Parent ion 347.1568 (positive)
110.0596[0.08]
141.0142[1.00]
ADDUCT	[M+H]+
CANDIDATE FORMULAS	C19H20F2N2O2 (+0.7 ppm), C20H24FO2P (-0.8 ppm), C12H20F2N8S (-1.3 ppm), C16H27ClN2O2S (+3.9 ppm); 33 CHNOPSFCl formulas within 5 ppm
FORMULA	C19H20F2N2O2
SMILES	c1(F)cccc(F)c1C(=O)N1CCC(COc2ncccc2C)CC1
INSTRUMENT	Orbitrap ID-X
COLLISION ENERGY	NCE 60
